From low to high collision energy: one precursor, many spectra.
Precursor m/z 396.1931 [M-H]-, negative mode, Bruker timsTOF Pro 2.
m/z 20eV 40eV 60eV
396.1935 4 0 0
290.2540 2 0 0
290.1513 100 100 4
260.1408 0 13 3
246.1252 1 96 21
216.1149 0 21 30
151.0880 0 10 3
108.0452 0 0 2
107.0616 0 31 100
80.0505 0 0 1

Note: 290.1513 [C15H20N3O3-] is the top peak at low CE, replaced by 107.0616 [C6H7N2-] once the energy is high.
Q: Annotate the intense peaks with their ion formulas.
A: 290.1513 C15H20N3O3-; 260.1408 C14H18N3O2-; 246.1252 C13H16N3O2-; 216.1149 C12H14N3O-; 107.0616 C6H7N2-
Q: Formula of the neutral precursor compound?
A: C22H27N3O4
Q: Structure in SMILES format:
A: CC1Cc2c(C(=O)N3Cc4ccccc4OC4(CCOCC4)C3)n[nH]c2C(C)O1
